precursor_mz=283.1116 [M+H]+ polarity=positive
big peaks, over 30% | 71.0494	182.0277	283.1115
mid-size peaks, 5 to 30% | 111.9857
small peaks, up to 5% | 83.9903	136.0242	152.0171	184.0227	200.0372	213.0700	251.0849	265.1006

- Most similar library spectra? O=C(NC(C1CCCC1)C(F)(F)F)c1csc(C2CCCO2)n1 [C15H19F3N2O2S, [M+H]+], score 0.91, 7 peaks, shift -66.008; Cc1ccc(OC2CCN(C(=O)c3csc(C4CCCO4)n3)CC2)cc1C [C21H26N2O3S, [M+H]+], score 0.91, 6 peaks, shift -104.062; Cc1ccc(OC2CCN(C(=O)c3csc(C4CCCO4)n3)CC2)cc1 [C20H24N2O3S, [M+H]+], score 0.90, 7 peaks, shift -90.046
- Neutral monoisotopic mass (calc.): 282.1038
- What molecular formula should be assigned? C13H18N2O3S
- What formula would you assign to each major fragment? 182.0277 C8H8NO2S+; 111.9857 C4H2NOS+; 71.0494 C4H7O+
- Structure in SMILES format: C1(OC)CCN(C(=O)c2csc(C3CCCO3)n2)C1
- Instrument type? Bruker timsTOF Pro 2
- Collision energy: 20/40/60 eV combined
- Collision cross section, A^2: 163.0
